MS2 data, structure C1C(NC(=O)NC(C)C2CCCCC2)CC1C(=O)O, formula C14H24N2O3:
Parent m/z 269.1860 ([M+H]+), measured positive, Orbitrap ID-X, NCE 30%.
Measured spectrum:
69.0696, 59 = C5H9+
70.0648, 40 = C4H8N+
98.0597, 1000 = C5H8NO+
111.1166, 30 = C8H15+
116.0704, 520 = C5H10NO2+
159.0763, 67 = C6H11N2O3+
269.1840, 24
